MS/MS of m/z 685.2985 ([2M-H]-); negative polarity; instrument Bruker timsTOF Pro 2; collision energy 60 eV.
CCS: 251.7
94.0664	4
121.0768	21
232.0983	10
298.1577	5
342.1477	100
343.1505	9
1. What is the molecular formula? C18H21N3O4
2. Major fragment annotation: 342.1477 C18H20N3O4-, 298.1577 C17H20N3O2-, 232.0983 C13H14NO3-, 121.0768 C7H9N2-
3. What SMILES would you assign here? COCc1cccc(CN2C(=O)CC(C(=O)O)C2c2cnn(C)c2)c1
